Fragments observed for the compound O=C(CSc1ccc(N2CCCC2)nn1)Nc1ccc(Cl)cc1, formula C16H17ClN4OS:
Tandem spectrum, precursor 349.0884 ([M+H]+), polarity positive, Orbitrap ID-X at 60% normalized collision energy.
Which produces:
55.054; 6 <C4H7+>
70.065; 32 <C4H8N+>
97.010; 34
108.080; 4 <C7H10N+>
112.021; 8
118.065; 3 <C8H8N+>
124.021; 64
125.016; 7 <C5H5N2S+>
132.080; 3
133.088; 4
152.053; 31
153.011; 5 <C6H5N2OS+>
166.068; 78
181.067; 7 <C8H11N3S+>
194.074; 100 <C9H12N3S+>
222.070; 17 <C10H12N3OS+>
